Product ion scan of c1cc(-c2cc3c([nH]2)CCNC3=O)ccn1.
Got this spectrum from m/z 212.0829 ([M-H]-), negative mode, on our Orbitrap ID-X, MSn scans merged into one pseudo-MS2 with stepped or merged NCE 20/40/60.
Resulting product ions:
# s >30%
212.0825
# m 5-30%
41.9981, 143.0613, 169.0768
# w <5%
156.0689, 157.0767, 182.0719, 185.0716, 210.0665
